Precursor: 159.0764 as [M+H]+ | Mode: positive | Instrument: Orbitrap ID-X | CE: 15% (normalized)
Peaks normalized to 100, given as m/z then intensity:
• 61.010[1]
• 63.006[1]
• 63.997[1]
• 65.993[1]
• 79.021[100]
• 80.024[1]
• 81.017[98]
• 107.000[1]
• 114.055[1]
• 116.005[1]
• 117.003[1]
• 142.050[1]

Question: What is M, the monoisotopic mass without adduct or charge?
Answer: 158.0691
Question: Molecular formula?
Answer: C6H10N2O3
